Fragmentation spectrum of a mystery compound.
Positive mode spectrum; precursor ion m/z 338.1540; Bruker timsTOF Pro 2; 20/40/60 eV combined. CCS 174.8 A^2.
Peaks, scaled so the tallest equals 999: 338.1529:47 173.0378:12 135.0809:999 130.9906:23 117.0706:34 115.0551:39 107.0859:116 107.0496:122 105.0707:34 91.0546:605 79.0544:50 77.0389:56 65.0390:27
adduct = [M+H]+
formula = C16H23N3O3S
groups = sulfonamide, benzene ring, pyrazole
smiles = CCOc1ccccc1CN(C)S(=O)(=O)c1cnn(C(C)C)c1
